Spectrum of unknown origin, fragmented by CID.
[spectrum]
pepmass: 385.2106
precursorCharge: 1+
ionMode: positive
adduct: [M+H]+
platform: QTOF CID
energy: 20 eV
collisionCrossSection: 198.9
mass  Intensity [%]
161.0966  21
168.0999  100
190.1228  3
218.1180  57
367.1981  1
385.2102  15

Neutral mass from [M+H]+: 385.2106 - 1.0073 = 384.2033 Da.
Of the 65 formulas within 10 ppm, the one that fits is C20H27F3N2O2 (+2.2 ppm, RDBE 7).
The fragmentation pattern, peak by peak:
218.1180 C13H16NO2+, loss of C7H12F3N
190.1228 C12H16NO+, loss of C8H12F3NO
168.0999 C7H13F3N+, loss of C13H15NO2
161.0966 C11H13O+, loss of C9H15F3N2O
Structural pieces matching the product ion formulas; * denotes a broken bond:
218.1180 *C(=O)CNC(=O)c1ccc(C(C)(C)C)cc1
190.1228 *CNC(=O)c1ccc(C(C)(C)C)cc1
168.0999 *N1CCC(C(F)(F)F)C1(C)C
161.0966 *C(=O)c1ccc(C(C)(C)C)cc1
Solution: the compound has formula C20H27F3N2O2 and SMILES N(CC(=O)N1CCC(C(F)(F)F)C1(C)C)C(=O)c1ccc(C(C)(C)C)cc1.
